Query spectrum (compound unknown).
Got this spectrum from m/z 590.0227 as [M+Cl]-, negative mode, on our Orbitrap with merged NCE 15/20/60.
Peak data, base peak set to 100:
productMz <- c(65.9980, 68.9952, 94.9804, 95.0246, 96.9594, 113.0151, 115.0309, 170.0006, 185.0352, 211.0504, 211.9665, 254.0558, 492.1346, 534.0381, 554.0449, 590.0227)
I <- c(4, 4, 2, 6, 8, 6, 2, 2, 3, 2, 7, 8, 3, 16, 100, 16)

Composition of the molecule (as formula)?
C22H17Cl2F6N3O3
What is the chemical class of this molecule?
Benzoic acids and derivatives
What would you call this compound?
Fluralaner
Annotated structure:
FC(F)(F)CNC(=O)CNC(=O)c1ccc(C2=NOC(c3cc(Cl)cc(Cl)c3)(C(F)(F)F)C2)cc1C
